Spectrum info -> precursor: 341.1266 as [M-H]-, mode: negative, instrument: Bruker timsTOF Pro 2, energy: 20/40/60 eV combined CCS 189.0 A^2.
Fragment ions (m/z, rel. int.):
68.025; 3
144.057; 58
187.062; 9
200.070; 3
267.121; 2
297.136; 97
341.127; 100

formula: C17H18N4O4
name: (3aS,7aS)-2-[4-(4H-1,2,4-triazol-4-yl)benzoyl]-octahydropyrano[3,4-c]pyrrole-7a-carboxylic acid
smiles: O=C(c1ccc(-n2cnnc2)cc1)N1CC2COCCC2(C(=O)O)C1
